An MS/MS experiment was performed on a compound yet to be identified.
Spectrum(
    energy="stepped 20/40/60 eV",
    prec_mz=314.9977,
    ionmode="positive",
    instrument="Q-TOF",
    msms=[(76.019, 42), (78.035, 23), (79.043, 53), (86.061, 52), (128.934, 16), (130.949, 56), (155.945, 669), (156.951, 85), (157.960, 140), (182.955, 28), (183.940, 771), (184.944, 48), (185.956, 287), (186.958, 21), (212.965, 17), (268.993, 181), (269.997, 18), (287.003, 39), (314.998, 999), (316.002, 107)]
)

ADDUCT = [M+H]+
FORMULA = C11H11BrN2O4
SMILES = O=C(O)C1CN(C(=O)c2cncc(Br)c2)CCO1
